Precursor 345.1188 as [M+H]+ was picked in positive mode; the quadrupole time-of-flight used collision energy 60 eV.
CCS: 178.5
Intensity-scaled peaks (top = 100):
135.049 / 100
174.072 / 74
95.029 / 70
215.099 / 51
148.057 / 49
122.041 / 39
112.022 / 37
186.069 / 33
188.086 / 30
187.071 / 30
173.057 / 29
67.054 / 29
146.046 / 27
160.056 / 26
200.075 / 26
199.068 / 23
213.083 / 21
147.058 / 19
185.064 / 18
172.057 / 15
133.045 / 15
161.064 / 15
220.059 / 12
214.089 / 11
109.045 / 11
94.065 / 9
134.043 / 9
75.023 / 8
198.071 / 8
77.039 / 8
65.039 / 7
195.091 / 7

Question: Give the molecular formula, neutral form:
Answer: C17H17FN4OS
Question: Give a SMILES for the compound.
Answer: Cc1nnc(CSCc2nn(-c3ccc(F)cc3)c3c2CCC3)o1
